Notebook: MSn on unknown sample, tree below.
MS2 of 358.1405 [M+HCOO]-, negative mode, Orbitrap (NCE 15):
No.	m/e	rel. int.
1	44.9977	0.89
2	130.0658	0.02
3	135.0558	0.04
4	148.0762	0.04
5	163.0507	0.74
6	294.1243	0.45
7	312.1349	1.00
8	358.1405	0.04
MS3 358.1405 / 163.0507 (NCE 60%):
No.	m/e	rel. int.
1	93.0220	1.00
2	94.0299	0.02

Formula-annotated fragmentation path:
C18H20N3O5-, minus C10H13NO3 gives C8H7N2O2-
FORMULA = C17H19N3O3
SMILES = COc1cc(CNC(=O)NC2c3ccccc3CC2O)ccn1
